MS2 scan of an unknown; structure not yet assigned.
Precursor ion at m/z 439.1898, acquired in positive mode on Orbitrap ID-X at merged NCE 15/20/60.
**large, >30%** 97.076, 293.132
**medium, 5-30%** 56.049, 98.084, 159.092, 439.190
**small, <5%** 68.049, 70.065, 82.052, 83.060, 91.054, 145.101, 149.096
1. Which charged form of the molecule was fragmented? [M+H]+
2. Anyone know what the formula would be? C22H26N6O2S
3. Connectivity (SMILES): O=S(=O)(c1ccc2c(c1)CCCC2)N1CCN(Cc2nnnn2-c2ccccc2)CC1
